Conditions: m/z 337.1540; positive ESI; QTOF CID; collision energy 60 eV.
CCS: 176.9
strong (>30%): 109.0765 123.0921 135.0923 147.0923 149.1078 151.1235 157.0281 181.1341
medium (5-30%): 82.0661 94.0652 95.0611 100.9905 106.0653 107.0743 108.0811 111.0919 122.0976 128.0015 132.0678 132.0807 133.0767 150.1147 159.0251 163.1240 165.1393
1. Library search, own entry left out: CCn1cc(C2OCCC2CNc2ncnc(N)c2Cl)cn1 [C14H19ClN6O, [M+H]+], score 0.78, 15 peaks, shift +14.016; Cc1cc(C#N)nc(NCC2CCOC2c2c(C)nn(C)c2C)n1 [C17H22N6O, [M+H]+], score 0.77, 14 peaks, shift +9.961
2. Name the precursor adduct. [M+H]+
3. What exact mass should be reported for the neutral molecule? 336.1465
4. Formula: C15H21ClN6O
5. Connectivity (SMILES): Cc1nn(C)c(C)c1C1OCCC1CNc1ncnc(N)c1Cl
6. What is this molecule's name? 5-chloro-N4-{[(2S,3R)-2-(1,3,5-trimethyl-1H-pyrazol-4-yl)oxolan-3-yl]methyl}pyrimidine-4,6-diamine
